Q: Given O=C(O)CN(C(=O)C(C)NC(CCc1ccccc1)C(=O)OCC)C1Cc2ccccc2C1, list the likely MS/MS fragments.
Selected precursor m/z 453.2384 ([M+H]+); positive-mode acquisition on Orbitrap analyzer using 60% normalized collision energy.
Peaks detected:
44.0494 14
45.0334 7
56.0493 25
73.0646 6
91.0541 41
102.0548 21
117.0698 100
130.0863 33
134.0965 18
160.1123 17
234.1499 4
